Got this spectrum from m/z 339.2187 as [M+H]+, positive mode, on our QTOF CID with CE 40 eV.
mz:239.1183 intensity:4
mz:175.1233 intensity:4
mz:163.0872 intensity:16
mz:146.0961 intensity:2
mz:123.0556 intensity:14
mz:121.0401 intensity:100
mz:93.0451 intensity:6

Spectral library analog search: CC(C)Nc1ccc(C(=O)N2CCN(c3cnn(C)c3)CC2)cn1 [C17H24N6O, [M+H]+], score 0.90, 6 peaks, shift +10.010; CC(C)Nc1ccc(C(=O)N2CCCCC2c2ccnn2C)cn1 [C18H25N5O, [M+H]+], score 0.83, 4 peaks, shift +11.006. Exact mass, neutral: 338.2107. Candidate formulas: C20H26N4O (+2.3 ppm), C18H31N2O2P (-2.6 ppm), C10H24F2N10O (+3.4 ppm), C15H26F4N4 (+6.1 ppm), C13H23FN10 (+6.8 ppm); 24 CHNOPSFCl formulas within 10 ppm. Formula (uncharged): C20H26N4O. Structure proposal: Cc1cccc(N2CCN(C(=O)c3ccc(NC(C)C)nc3)CC2)c1.
